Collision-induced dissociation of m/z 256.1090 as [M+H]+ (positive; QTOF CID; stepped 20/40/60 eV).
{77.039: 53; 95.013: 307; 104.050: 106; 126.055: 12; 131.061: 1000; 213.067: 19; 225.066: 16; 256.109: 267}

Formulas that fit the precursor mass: C7H13N9S (+1.0 ppm), C14H13N3O2 (+3.7 ppm), C6H18ClN7S (-6.1 ppm), C11H17N3O2S (-9.5 ppm); 17 CHNOPSFCl formulas within 10 ppm
Which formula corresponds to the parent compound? C14H13N3O2
Hallmark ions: 77.039 = phenyl
What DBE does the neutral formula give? 10
Top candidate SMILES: CN(Cc1nc2ccccc2[nH]1)C(=O)c1ccoc1
